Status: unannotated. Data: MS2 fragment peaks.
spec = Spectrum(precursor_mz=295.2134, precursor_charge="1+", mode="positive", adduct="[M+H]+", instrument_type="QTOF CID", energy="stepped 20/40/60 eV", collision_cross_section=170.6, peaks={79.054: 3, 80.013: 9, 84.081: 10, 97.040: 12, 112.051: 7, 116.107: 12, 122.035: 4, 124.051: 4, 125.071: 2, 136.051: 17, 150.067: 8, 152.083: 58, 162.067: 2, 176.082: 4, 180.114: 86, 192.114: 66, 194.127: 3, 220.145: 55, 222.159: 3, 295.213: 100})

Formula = C15H26N4O2
Smiles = CCOc1ccc(N2CC(C)N(CCOC)C(C)C2)nn1
